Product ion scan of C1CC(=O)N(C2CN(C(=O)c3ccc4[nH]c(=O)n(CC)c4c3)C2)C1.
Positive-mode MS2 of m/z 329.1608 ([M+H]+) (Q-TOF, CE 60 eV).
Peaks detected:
peaks = {69.0337: 10, 70.0652: 7, 86.0594: 4, 91.0549: 6, 92.0496: 7, 96.0808: 14, 105.0453: 43, 118.0529: 15, 119.0628: 7, 124.0758: 14, 133.0400: 59, 133.0763: 14, 146.0479: 56, 161.0345: 23, 161.0716: 100, 189.0661: 28}
